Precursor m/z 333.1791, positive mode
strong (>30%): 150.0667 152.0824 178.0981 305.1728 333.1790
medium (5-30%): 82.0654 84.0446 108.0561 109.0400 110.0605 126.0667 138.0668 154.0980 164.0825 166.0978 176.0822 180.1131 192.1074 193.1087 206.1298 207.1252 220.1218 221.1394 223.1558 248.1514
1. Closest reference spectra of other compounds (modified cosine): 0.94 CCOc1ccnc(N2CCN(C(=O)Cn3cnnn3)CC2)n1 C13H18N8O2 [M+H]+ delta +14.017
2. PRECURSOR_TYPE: [M+H]+
3. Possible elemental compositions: C14H20N8O2 (+2.7 ppm), C16H26F2N2OS (-4.7 ppm), C11H26F2N4O3S (+7.4 ppm); 35 CHNOPSFCl formulas within 10 ppm
4. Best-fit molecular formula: C14H20N8O2
5. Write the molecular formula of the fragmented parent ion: C14H21N8O2+
6. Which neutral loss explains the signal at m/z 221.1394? C3H4N4O
7. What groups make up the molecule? amide; piperazine; pyrimidine
8. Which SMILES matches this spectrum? CCOc1cc(C)nc(N2CCN(C(=O)Cn3cnnn3)CC2)n1
9. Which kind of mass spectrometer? Bruker timsTOF Pro 2
10. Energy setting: stepped 20/40/60 eV
11. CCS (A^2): 170.5
